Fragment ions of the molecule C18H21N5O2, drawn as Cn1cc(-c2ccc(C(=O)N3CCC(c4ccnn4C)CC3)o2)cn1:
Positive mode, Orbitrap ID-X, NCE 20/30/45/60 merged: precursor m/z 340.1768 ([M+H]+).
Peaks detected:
```
119.060 / 100.0%
175.050 / 49.0%
340.177 / 36.7%
190.109 / 13.3%
174.077 / 12.6%
216.125 / 10.2%
232.156 / 7.9%
188.093 / 6.0%
162.077 / 5.8%
149.069 / 5.5%
233.153 / 5.3%
192.113 / 3.4%
```
